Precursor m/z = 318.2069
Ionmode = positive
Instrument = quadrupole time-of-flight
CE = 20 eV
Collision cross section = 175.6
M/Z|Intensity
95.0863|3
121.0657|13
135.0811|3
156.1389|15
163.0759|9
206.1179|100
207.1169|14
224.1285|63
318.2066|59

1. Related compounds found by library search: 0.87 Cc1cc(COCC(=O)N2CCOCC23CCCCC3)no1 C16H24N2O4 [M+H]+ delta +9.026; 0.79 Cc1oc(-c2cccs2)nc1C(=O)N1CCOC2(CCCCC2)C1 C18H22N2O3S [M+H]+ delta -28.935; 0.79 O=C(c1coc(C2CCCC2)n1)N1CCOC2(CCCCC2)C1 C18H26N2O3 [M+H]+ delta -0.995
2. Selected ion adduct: [M+H]+
3. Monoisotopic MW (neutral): 317.1991
4. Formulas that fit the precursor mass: C19H27NO3 (+1.7 ppm), C9H25F2N7O3 (+2.9 ppm), C17H24FN5 (-6.1 ppm), C16H31NO3S (-9.0 ppm); 13 CHNOPSFCl formulas within 10 ppm
5. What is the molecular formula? C19H27NO3
6. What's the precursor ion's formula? C19H28NO3+
7. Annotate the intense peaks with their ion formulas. 224.1285 C12H18NO3+; 206.1179 C12H16NO2+; 156.1389 C9H18NO+
8. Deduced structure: COc1ccccc1CCC(=O)N1CCOCC12CCCCC2
